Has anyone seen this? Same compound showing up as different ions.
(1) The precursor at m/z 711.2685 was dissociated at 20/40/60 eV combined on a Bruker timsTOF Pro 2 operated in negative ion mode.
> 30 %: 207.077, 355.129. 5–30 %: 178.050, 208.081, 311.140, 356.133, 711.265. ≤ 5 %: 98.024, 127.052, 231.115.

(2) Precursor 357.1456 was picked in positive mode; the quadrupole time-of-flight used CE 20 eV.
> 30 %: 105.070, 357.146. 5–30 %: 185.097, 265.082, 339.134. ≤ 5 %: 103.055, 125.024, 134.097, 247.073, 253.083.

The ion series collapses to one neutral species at 356.1379 from 711.2685 as [2M-H]-; 356.1383 from 357.1456 as [M+H]+.
formula: C19H20N2O5
fragments: from the [M+H]+ precursor, 339.134 C19H19N2O4+; 265.082 C12H13N2O5+; 253.083 C11H13N2O5+; 105.070 C8H9+
smiles: Cc1ccc(CN2CC(C(=O)NCc3ccc(C(=O)O)o3)CC2=O)cc1
